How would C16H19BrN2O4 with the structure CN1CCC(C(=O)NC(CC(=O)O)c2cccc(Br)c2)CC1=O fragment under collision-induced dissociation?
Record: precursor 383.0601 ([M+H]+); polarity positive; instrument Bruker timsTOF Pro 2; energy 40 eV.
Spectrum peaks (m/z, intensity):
+++, over 30%: 140.0713 [C7H10NO2+]. ++, 5 to 30%: 112.0874, 184.9601, 112.0759 [C6H10NO+], 208.9651, 180.9636 [C8H6Br+]. +, up to 5%: 371.0629 [C15H20BrN2O4+].
Collision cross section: 180.3
